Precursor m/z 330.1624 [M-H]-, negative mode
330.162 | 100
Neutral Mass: 331.1696
Formula: C18H22FN3O2
Instrument: Orbitrap ID-X
Collision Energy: 20% (normalized)
